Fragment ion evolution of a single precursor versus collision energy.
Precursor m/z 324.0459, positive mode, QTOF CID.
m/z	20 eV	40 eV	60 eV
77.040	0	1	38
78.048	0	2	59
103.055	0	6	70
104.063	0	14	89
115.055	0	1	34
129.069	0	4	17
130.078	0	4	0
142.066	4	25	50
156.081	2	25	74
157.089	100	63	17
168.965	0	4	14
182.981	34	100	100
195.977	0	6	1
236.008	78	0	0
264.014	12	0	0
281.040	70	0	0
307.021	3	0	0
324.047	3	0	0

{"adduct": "[M+H]+", "fragments": "281.040 C11H14BrN4+; 264.014 C11H11BrN3+; 182.981 C8H8Br+; 168.965 C7H6Br+; 104.063 C8H8+; 103.055 C8H7+; 77.040 C6H5+", "formula": "C12H14BrN5O", "smiles": "Cc1cccc(Cn2cc(CNC(N)=O)nn2)c1Br"}
